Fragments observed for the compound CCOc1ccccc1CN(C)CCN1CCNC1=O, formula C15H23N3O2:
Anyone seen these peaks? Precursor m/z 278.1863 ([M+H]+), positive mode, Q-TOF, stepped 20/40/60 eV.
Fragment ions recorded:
77.039 10 C6H5+
79.055 5 C6H7+
91.055 69 C7H7+
105.070 2 C8H9+
107.050 14 C7H7O+
107.086 10 C8H11+
113.072 7 C5H9N2O+
115.055 3 C9H7+
117.070 3 C9H9+
135.081 100 C9H11O+
142.098 3 C6H12N3O+
278.187 33 C15H24N3O2+
